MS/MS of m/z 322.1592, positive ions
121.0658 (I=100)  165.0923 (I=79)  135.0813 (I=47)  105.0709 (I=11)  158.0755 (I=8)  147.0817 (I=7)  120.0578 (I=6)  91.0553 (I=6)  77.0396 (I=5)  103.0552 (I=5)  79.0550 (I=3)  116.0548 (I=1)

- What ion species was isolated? [M+H]+
- Anyone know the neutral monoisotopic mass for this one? 321.1511
- Which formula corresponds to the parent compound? C16H23N3O2S
- Determine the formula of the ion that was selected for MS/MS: C16H24N3O2S+
- Main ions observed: 165.0923 C10H13O2+; 158.0755 C6H12N3S+; 147.0817 C10H11O+; 135.0813 C9H11O+; 121.0658 C8H9O+; 105.0709 C8H9+; 91.0553 C7H7+; 77.0396 C6H5+
- SMILES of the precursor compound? COc1ccc(C(CCO)Nc2nc(CC(C)C)ns2)cc1
- Which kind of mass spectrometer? Bruker timsTOF Pro 2
- Collision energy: 20/40/60 eV combined
- CCS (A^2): 174.9
